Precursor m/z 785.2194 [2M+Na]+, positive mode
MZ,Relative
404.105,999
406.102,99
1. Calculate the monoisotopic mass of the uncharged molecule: 381.1147
2. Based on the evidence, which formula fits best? C20H19N3O3S
3. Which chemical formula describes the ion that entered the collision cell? C40H38N6NaO6S2+
4. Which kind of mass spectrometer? Bruker timsTOF Pro 2
5. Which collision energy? 20/40/60 eV combined
6. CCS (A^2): 267.5
